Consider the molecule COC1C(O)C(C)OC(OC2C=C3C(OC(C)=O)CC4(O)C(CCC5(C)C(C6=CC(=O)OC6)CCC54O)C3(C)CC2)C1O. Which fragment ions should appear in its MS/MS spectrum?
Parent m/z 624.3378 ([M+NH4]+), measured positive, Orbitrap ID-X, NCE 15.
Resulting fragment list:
87.044, 0.035 / 129.055, 0.085 / 143.071, 0.058 / 161.081, 0.056 / 351.196, 0.022 / 369.207, 1.000 / 387.218, 0.439 / 607.311, 0.023
